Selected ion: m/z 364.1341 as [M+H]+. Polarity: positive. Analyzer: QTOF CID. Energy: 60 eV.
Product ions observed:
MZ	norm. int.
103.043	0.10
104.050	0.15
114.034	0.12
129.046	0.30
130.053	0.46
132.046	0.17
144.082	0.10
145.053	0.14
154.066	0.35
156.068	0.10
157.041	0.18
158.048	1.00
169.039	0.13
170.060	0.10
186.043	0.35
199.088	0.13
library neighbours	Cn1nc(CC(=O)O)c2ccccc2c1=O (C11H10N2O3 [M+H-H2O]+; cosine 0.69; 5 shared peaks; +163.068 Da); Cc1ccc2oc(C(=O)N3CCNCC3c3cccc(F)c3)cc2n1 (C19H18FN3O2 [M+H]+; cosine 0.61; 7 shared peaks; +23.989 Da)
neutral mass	363.1253
formula	C17H21N3O4S
precursor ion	C17H22N3O4S+
fragments	199.088 C12H11N2O+; 186.043 C10H6N2O2+; 169.039 C10H5N2O+; 157.041 C9H5N2O+; 145.053 C9H7NO+
rdbe	9
name	6-(diethylsulfamoyl)-2-hydroxy-N-(prop-2-en-1-yl)quinoline-4-carboxamide
smiles	C=CCNC(=O)c1cc(O)nc2ccc(S(=O)(=O)N(CC)CC)cc12
